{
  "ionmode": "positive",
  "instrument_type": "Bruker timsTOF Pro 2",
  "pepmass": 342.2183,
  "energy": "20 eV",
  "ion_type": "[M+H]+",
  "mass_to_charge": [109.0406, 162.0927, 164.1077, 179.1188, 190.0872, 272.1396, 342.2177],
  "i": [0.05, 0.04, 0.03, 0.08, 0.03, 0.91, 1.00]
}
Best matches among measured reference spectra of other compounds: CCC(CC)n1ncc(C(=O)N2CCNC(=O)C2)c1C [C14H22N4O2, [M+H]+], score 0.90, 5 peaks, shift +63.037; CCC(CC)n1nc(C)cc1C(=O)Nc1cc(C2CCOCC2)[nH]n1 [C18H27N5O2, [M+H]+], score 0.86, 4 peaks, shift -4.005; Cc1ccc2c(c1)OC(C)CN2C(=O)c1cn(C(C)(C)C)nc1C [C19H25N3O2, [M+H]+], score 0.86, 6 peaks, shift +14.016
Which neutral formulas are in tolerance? C20H27N3O2 (+2.0 ppm), C17H31ClF3N (+3.8 ppm), C13H24FN9O (+6.6 ppm); 30 CHNOPSFCl formulas within 10 ppm
Molecular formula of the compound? C20H27N3O2
Annotate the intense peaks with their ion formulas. 272.1396 C15H18N3O2+, 179.1188 C10H15N2O+, 109.0406 C5H5N2O+
Resolved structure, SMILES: CCC(CC)n1ncc(C(=O)N2CC(C)Oc3cc(C)ccc32)c1C
